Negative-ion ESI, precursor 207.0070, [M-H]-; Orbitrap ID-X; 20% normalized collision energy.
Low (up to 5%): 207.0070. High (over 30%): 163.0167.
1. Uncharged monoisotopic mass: 208.0147
2. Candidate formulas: C7H9ClO5 (+2.0 ppm), C8H4F4O2 (-2.2 ppm), C11H3F3O (+3.3 ppm), C8H5ClN4O (-4.4 ppm); 9 CHNOPSFCl formulas within 5 ppm
3. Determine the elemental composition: C8H4F4O2
4. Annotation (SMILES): O=C(O)c1ccc(F)cc1C(F)(F)F
5. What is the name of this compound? 4-Fluoro-2-(trifluoromethyl)benzoic acid
